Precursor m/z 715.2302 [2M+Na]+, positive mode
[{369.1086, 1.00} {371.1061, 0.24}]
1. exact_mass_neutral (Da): 346.1197
2. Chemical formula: C17H19ClN4O2
3. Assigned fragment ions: 369.1086 C17H19ClN4NaO2+
4. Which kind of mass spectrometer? Bruker timsTOF Pro 2
5. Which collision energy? 20 eV
6. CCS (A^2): 268.8
